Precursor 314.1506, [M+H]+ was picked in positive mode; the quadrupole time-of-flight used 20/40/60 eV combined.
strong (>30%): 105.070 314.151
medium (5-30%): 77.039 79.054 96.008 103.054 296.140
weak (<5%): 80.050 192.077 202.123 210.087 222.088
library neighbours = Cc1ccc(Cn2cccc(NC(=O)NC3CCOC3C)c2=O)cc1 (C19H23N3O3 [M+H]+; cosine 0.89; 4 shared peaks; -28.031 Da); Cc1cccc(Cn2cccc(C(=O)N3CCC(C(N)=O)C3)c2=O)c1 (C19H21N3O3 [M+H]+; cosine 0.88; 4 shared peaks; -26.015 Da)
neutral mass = 313.1426
formula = C17H19N3O3
fragments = 296.140 C17H18N3O2+; 105.070 C8H9+; 103.054 C8H7+; 79.054 C6H7+; 77.039 C6H5+
neutral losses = H2O (water) to 296.140
rdbe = 10
groups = amide; lactam; benzene ring
smiles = c1ccccc1CCN1CC(CNC(=O)c2ccon2)CC1=O
